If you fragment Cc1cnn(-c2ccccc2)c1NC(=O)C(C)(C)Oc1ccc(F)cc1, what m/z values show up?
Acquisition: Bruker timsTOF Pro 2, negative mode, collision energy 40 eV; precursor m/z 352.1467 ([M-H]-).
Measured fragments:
strong (>30%): 111.0252 240.1147
medium (5-30%): 207.0800 266.1110
weak (<5%): 93.0343 222.1032
CCS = 181.5
